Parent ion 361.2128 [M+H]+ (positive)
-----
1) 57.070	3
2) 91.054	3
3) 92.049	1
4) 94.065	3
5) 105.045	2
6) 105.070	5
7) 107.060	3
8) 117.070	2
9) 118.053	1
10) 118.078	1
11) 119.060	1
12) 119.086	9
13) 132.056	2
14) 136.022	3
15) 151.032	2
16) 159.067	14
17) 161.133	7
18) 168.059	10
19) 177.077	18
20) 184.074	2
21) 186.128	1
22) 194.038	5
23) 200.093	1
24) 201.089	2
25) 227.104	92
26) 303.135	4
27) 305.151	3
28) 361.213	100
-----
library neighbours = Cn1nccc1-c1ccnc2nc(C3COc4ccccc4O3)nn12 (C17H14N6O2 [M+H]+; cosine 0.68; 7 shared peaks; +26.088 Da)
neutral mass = 360.2062
formula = C21H24N6
smiles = CC(c1ccc(CC(C)C)cc1)c1nc2nccc(-c3ccnn3C)n2n1
instrument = Orbitrap ID-X
collision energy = stepped or merged NCE 20/45/60
